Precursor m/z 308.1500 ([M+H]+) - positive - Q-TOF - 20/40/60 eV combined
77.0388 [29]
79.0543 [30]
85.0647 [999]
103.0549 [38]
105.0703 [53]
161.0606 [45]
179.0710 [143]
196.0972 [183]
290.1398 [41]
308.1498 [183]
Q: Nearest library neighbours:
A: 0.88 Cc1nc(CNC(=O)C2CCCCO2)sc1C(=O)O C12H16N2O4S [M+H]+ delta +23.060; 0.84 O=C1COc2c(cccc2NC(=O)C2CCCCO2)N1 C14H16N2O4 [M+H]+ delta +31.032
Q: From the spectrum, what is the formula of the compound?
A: C16H21NO5
Q: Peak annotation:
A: 290.1398 C16H20NO4+, 196.0972 C10H14NO3+, 179.0710 C10H11O3+, 161.0606 C10H9O2+, 105.0703 C8H9+, 103.0549 C8H7+, 85.0647 C5H9O+, 79.0543 C6H7+
Q: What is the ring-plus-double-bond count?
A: 7
Q: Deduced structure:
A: COc1cc(C(=O)O)ccc1CCNC(=O)C1(C)CCCO1
